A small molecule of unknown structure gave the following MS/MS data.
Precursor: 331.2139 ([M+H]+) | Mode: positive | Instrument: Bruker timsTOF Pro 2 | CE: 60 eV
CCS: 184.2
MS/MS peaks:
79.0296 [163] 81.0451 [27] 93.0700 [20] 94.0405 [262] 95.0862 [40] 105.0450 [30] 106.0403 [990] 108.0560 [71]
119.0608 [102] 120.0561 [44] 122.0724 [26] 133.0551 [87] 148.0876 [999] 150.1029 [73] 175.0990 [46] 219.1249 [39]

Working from [M+H]+: M = 331.2139 - 1.0073 = 330.2066 Da.
Accurate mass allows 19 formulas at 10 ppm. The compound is C18H26N4O2 (+3.2 ppm, 8 rings plus double bonds).
Fragment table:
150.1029 C8H12N3+, loss of C10H15NO2
148.0876 C8H10N3+, loss of C10H17NO2
119.0608 C7H7N2+, loss of C11H20N2O2
108.0560 C5H6N3+, loss of C13H21NO2
106.0403 C5H4N3+, loss of C13H23NO2
94.0405 C4H4N3+, loss of C14H23NO2
79.0296 C4H3N2+, loss of C14H24N2O2
Substructures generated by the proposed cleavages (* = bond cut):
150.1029 *c1ccnc(N2CCCC2)n1
148.0876 *c1ccnc(N2CCCC2)n1
79.0296 *c1ccnc(*)n1
The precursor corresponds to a C18H26N4O2 species with structure O=C(c1ccnc(N2CCCC2)n1)N1CCOCC2(CCCC2)C1.
